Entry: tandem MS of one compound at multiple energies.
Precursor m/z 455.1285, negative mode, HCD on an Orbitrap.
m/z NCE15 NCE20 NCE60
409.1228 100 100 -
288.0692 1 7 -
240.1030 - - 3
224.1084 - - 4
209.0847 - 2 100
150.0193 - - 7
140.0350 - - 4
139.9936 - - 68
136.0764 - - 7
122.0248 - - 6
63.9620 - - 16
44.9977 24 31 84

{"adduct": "[M+HCOO]-", "formula": "C22H22N2O4S", "smiles": "COc1ccccc1N(C)S(=O)(=O)c1ccc(C(=O)NCc2ccccc2)cc1"}
